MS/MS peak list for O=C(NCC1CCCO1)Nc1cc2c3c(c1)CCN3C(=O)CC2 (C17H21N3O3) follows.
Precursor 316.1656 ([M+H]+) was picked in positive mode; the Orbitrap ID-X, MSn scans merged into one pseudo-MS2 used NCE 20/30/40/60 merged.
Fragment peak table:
**abundant** 102.091 [C5H12NO+]	85.065 [C5H9O+]
**less abundant** 67.054 [C5H7+]	316.165 [C17H22N3O3+]	57.070 [C4H9+]	43.018 [C2H3O+]	56.049 [C3H6N+]	84.081 [C5H10N+]
